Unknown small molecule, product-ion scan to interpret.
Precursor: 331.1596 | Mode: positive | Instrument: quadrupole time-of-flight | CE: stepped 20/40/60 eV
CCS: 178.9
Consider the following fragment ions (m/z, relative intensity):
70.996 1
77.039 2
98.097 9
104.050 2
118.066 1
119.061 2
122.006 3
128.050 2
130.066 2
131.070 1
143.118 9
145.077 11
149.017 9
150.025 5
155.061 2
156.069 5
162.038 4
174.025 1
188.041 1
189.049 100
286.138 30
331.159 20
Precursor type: [M+H]+. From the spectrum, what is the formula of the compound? C17H22N4OS. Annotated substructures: amide; tertiary amine; aniline nitrogen; benzene ring; piperidine; thiazole. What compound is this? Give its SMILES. CC1(C(N)=O)CCCCN1Cc1csc(Nc2ccccc2)n1.
